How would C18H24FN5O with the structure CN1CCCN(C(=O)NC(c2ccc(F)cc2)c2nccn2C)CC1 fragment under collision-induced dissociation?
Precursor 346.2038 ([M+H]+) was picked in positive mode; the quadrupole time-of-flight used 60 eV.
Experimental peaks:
189.0828:100[C11H10FN2+] 188.0752:31[C11H9FN2+] 174.0591:8[C10H7FN2+] 162.0721:9 148.0565:54 128.0502:18 121.0455:15 115.1233:13[C6H15N2+]
